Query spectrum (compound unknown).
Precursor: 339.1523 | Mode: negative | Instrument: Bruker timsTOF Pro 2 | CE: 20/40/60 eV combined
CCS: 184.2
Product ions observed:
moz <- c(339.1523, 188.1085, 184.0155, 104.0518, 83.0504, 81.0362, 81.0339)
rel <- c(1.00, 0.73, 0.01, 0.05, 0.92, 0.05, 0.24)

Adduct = [M-H]-
Neutral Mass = 340.1587
Formula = C20H21FN2O2
Smiles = Cc1cc(F)ccc1NC(=O)C(c1ccccc1)N1CCCCC1=O
